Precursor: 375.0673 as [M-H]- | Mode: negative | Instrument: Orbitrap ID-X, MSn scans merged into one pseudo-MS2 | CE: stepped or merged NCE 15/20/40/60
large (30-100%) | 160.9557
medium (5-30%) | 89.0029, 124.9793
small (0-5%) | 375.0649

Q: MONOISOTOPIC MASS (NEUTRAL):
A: 376.0745
Q: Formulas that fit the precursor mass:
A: C19H18Cl2N2O2 (+0.1 ppm), C16H17N4O3PS (-3.5 ppm), C12H15Cl2FN8O (+4.2 ppm); 81 CHNOPSFCl formulas within 5 ppm
Q: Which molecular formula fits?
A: C19H18Cl2N2O2
Q: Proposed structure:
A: CC(Oc1ccc(Cl)cc1Cl)C(=O)NN=C1CCCc2ccccc21
